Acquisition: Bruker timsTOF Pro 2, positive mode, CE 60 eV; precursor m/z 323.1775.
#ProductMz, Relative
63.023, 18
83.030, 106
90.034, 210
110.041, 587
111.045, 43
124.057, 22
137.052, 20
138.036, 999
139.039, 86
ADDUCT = [M+H]+
FORMULA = C17H23FN2O3
SMILES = CC(C)CC(=O)Nc1ccc(C(=O)NC2CCCOC2)cc1F
